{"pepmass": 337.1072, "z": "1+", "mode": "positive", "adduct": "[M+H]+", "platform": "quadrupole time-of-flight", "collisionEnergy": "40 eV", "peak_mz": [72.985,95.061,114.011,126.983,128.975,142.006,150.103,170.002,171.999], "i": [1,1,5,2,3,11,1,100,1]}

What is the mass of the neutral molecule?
336.0989
Which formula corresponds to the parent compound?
C15H17ClN4O3
Interpreted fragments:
170.002 C7H5ClNO2+; 142.006 C6H5ClNO+; 114.011 C5H5ClN+
Output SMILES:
COc1ncc(C(=O)NC2CCOC2c2cnn(C)c2)cc1Cl
